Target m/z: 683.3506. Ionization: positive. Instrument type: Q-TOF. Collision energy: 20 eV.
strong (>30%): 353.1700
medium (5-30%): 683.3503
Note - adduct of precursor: [2M+Na]+. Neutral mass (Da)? 330.1804. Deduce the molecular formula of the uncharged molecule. C16H22N6O2.
